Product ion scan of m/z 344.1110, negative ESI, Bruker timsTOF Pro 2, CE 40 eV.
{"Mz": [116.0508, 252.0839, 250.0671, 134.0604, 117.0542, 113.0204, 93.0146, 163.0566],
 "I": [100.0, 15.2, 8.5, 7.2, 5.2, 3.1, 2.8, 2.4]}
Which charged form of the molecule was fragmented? [M-H]-. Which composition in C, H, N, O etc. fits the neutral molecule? C19H17F2NO3. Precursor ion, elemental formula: C19H16F2NO3-. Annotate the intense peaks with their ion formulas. 250.0671 C16H9FNO-, 134.0604 C8H8NO-, 116.0508 C8H6N-, 113.0204 C6H3F2-. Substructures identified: carboxylic acid, amide, benzene ring, aryl fluoride. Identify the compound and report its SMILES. C(=O)(NC1(c2c(F)cccc2F)CCC1)c1cccc(CC(=O)O)c1. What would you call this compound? 2-(3-{[1-(2,6-difluorophenyl)cyclobutyl]carbamoyl}phenyl)acetic acid.
